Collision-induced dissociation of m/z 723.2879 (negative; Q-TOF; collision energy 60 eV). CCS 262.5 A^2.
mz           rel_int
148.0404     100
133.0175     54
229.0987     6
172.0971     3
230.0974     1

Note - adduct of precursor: [2M-H]-
Q: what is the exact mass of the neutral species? 362.1478
Give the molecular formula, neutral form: C18H22N2O6
For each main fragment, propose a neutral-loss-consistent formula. 229.0987 C13H13N2O2-; 148.0404 C8H6NO2-
2D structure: COc1cc(C#N)ccc1OCC(=O)N(CCC(=O)O)C1CCOCC1
